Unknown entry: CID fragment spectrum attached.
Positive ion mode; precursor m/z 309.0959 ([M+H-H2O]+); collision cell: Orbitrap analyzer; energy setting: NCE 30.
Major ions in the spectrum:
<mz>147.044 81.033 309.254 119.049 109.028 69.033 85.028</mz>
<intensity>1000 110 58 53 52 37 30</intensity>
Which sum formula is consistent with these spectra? C15H18O8
Connectivity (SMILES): O=C(C=Cc1ccccc1O)OC1OC(CO)C(O)C(O)C1O
What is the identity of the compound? beta-D-Glucopyranose, 1-O-[(2E)-3-(2-hydroxyphenyl)-1-oxo-2-propen-1-yl]-
